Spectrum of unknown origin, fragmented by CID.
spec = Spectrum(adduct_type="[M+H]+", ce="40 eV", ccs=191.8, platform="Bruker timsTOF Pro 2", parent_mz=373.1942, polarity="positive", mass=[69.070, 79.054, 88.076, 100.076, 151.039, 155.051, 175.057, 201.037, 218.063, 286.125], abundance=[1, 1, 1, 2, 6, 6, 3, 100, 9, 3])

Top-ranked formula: C18H26F2N2O4
Report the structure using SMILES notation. COc1cc(C(=O)NCC(C(C)C)N2CCOCC2)ccc1OC(F)F
